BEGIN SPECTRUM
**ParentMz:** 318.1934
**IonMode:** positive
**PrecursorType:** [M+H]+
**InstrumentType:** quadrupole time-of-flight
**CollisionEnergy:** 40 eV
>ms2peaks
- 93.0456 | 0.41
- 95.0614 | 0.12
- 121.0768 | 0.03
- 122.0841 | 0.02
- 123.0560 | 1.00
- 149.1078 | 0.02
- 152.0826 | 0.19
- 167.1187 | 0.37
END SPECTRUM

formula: C16H23N5O2
groups: methoxy; secondary amine; pyrazole
smiles: COc1nccnc1CNCC1CCCOC1c1ccnn1C
name: [(3-methoxypyrazin-2-yl)methyl]({[(2R,3S)-2-(1-methyl-1H-pyrazol-5-yl)oxan-3-yl]methyl})amine
